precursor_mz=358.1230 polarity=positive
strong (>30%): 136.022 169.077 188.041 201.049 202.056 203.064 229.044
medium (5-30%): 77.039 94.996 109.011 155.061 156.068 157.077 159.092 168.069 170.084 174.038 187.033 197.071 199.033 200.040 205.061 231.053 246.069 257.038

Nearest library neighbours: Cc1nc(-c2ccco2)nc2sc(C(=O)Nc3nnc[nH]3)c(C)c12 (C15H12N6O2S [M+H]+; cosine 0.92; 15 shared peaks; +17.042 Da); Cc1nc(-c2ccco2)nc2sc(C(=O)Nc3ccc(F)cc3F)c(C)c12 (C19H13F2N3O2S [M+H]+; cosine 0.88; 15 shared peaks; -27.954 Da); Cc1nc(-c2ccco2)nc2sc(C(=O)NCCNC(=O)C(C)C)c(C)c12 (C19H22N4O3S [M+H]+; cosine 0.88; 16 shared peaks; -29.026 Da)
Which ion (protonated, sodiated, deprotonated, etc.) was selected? [M+H]+
Chemical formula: C18H19N3O3S
Give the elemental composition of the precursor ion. C18H20N3O3S+
Fragmentation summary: 229.044 C12H9N2OS+; 203.064 C11H11N2S+; 201.049 C11H9N2S+
Translate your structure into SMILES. Cc1nc(-c2ccco2)nc2sc(C(=O)NCC3CCOC3)c(C)c12
Instrument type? Bruker timsTOF Pro 2
Energy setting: 60 eV
CCS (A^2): 187.2
